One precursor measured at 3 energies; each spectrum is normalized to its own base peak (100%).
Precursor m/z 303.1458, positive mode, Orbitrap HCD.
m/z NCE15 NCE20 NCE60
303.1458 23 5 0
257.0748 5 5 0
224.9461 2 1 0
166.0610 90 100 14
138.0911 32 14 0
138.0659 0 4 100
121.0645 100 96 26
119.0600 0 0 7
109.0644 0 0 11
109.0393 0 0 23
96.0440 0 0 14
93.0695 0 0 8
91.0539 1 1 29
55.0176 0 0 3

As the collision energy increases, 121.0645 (C8H9O+) gives way to 138.0659 (C6H8N3O+) as the dominant ion.
Adduct: [M+H]+
Fragments: 166.0610 C7H8N3O2+; 138.0911 C8H12NO+; 138.0659 C6H8N3O+; 121.0645 C8H9O+; 109.0644 C7H9O+; 109.0393 C5H5N2O+; 91.0539 C7H7+
Formula: C15H18N4O3
Smiles: COc1ccccc1CNC(=O)Cn1c(N)nc(C)cc1=O
Name: 2-(2-AMINO-4-METHYL-6-OXO-1,6-DIHYDROPYRIMIDIN-1-YL)-N-[(2-METHOXYPHENYL)METHYL]ACETAMIDE
